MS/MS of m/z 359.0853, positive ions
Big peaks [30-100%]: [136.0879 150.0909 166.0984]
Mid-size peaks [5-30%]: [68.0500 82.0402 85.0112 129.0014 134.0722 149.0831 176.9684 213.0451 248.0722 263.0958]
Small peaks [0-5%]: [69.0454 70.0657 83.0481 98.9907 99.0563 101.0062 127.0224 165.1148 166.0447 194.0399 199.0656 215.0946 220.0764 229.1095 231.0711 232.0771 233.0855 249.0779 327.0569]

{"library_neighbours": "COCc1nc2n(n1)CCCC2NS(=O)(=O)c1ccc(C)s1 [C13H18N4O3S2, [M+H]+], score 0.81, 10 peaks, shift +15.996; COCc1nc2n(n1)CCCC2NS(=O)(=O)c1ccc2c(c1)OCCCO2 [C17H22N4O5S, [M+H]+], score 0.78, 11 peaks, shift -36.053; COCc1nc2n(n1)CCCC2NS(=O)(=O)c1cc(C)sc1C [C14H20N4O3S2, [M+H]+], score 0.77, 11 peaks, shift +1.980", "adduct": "[M+H]+", "neutral_mass": "358.0769", "formula": "C13H18N4O4S2", "smiles": "COCc1nc2n(n1)CCCC2NS(=O)(=O)c1sccc1OC", "instrument": "Bruker timsTOF Pro 2", "collision_energy": "40 eV", "ccs": "177.4"}
